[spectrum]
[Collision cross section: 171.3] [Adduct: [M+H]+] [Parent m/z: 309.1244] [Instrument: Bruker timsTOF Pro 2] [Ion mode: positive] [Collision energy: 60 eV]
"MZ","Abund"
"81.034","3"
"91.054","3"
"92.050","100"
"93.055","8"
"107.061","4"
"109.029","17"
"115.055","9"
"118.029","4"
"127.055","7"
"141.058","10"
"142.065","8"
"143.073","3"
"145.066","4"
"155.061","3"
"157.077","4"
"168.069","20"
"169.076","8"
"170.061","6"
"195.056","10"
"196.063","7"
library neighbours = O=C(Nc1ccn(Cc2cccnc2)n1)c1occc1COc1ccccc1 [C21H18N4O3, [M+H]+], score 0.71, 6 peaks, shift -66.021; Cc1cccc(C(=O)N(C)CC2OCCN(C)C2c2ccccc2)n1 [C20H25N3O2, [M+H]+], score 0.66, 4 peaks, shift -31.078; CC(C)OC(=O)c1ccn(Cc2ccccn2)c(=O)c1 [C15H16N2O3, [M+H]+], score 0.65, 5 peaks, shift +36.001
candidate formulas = C18H16N2O3 (+3.3 ppm), C10H20N4O5S (+5.5 ppm), C13H22F2N2S2 (-6.9 ppm); 44 CHNOPSFCl formulas within 10 ppm
formula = C18H16N2O3
fragments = 195.056 C12H7N2O+, 168.069 C11H8N2+, 127.055 C10H7+, 109.029 C6H5O2+, 92.050 C6H6N+
name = 3-(phenoxymethyl)-N-[(pyridin-2-yl)methyl]furan-2-carboxamide
smiles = C(Oc1ccccc1)c1ccoc1C(=O)NCc1ccccn1
